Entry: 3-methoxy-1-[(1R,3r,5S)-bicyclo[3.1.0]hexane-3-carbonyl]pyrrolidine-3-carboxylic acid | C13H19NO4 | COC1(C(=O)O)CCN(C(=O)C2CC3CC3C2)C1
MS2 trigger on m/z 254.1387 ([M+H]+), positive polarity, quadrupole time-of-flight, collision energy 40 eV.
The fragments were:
above 30% of base peak at m/z 79.054,81.070,100.077.
5-30% at m/z 86.061,146.082.
below 5% at m/z 68.050,70.065,77.039,98.062,114.056.
